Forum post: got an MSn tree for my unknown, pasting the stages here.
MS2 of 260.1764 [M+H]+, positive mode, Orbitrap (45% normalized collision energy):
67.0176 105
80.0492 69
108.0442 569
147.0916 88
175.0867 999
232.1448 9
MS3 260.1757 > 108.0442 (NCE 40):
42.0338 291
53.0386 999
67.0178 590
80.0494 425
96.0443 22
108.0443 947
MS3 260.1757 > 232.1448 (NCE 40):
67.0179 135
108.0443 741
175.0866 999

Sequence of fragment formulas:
C15H22N3O+ -(C2H4)-> C13H18N3O+
Formula: C15H21N3O
Smiles: Cc1nc(C2CC2)nc(C)c1C(=O)NCC1CCC1
